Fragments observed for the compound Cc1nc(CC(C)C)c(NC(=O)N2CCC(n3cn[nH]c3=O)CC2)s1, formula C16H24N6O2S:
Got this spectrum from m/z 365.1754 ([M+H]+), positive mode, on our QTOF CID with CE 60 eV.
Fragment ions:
84.0820 2 C5H10N+
85.9704 2
86.0359 3 C2H4N3O+
94.0659 2 C6H8N+
95.0738 2 C6H9N+
111.9858 2
112.0219 3 C5H6NS+
114.0016 2
124.0513 2 C5H6N3O+
125.0174 100 C5H5N2S+
126.0250 75 C5H6N2S+
153.0124 4 C6H5N2OS+
154.0202 70
181.0437 5 C8H9N2OS+
195.0596 3 C9H11N2OS+
197.0751 85 C9H13N2OS+
